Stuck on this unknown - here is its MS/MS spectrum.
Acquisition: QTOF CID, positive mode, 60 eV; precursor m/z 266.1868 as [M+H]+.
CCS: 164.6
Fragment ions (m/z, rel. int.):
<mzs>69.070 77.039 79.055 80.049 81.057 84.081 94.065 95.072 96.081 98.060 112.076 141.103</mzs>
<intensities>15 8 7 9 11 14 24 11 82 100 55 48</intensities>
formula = C14H23N3O2
smiles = C=CCN(CC=C)C(=O)CN1CCC(C(N)=O)CC1
name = 1-{[bis(prop-2-en-1-yl)carbamoyl]methyl}piperidine-4-carboxamide
